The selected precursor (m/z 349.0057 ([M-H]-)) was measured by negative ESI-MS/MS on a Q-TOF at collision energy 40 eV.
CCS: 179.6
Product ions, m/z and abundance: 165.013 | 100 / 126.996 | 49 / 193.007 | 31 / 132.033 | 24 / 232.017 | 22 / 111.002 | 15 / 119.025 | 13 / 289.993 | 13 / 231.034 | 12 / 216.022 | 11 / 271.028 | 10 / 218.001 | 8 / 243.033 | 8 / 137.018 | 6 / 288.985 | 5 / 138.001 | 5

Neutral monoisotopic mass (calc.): 350.0128. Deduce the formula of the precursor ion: C15H10ClN2O4S-. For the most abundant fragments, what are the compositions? 289.993 C13H7ClN2O2S-; 193.007 C10H6ClO2-; 165.013 C7H5N2OS-; 126.996 C6H4ClO-; 111.002 C4H3N2S-. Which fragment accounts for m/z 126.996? C6H4ClO-. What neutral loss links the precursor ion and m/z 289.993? C2H3O2. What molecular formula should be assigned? C15H11ClN2O4S. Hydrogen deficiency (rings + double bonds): 11. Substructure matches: carboxylic acid; amide; benzene ring; thiazole; aryl chloride. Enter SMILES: O=C(NCc1nc(C(=O)O)cs1)C1=Cc2cc(Cl)ccc2OC1.
